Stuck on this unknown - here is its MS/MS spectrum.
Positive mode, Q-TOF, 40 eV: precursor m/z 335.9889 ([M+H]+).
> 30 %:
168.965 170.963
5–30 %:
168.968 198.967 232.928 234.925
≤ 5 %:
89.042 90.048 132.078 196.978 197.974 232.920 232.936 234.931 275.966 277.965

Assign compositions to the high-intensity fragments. 232.928 C7H6BrO2S+; 168.965 C7H6Br+; 90.048 C7H6+. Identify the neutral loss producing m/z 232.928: C4H9NO2. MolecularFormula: C11H14BrNO4S. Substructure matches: carboxylic acid; sulfonamide; benzene ring; aryl bromide. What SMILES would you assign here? Cc1cc(Br)cc(S(=O)(=O)N(C)CCC(=O)O)c1.
